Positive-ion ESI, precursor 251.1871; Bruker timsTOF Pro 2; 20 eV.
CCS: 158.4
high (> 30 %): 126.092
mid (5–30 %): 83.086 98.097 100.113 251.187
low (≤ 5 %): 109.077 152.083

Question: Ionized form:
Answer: [M+H]+
Question: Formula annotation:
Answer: C13H22N4O
Question: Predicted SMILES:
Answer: Cn1cc(CCNC(=O)N2CCCCCC2)cn1
